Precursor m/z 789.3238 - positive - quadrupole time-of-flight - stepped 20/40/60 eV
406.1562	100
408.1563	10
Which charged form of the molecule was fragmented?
[2M+Na]+
Molecular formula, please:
C21H25N3O2S
Annotate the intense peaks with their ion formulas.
406.1562 C21H25N3NaO2S+
